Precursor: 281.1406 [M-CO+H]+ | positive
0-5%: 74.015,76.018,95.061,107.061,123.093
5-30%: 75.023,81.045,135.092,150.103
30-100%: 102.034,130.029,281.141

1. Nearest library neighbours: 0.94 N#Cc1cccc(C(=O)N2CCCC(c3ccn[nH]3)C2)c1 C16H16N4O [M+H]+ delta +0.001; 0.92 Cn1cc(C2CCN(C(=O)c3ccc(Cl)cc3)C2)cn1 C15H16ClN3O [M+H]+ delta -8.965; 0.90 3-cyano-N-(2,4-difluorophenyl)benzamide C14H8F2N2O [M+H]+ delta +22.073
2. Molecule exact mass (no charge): 308.1292
3. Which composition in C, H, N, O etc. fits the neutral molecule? C16H21ClN2O2
4. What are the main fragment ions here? 135.092 C8H11N2+, 130.029 C8H4NO+, 102.034 C7H4N+, 75.023 C6H3+
5. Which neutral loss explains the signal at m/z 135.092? C7H11ClO
6. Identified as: 1-(3-chlorobenzoyl)-N,N-diethylpyrrolidine-2-carboxamide
7. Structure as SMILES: CCN(CC)C(=O)C1CCCN1C(=O)c1cccc(Cl)c1
8. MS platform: Bruker timsTOF Pro 2
9. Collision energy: 20/40/60 eV combined
10. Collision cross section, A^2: 169.1
